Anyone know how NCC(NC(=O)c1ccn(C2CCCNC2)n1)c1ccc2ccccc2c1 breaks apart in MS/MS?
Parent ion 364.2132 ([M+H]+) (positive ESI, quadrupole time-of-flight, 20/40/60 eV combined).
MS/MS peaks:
(84.0811,93.5) [C5H10N+] (95.0248,16.7) [C4H3N2O+] (128.0626,5.4) [C10H8+] (143.0864,9.2) [C11H11+] (152.0626,7.1) [C12H8+] (153.0707,55.8) [C12H9+] (170.0972,100.0) [C12H12N+] (178.0980,9.1) [C9H12N3O+] (187.1237,9.5) [C12H15N2+] (195.1247,7.9) [C9H15N4O+] (246.1031,2.4) [C16H12N3+] (264.1134,29.4) [C16H14N3O+] (281.1398,27.2) [C16H17N4O+] (346.2021,2.1) [C21H24N5+] (347.1887,4.0) [C21H23N4O+] (364.2138,67.7) [C21H26N5O+]
Ion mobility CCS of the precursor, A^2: 193.8
